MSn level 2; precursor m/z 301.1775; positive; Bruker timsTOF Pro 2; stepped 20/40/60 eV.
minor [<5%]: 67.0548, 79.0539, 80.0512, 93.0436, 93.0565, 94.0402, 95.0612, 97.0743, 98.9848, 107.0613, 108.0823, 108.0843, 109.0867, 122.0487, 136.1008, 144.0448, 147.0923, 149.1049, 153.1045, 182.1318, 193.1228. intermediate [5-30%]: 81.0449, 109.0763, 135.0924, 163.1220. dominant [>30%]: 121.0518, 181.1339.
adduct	[M+H]+
formula	C15H20N6O
groups	aniline nitrogen, nitrile, pyrazole
smiles	CCn1cc(C2OCCCC2CNc2[nH]ncc2C#N)cn1
